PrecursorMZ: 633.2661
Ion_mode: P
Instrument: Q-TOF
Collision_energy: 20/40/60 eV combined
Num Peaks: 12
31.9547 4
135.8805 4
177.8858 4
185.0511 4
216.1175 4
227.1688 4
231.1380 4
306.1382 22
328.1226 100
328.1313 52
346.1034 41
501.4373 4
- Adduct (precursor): [2M+Na]+
- Which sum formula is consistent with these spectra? C15H19N3O4
- Structure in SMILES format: COC(=O)CCCCC(=O)Nc1cc(-c2ccc(C)o2)n[nH]1
- Identify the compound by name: methyl 5-{[3-(5-methylfuran-2-yl)-1H-pyrazol-5-yl]carbamoyl}pentanoate
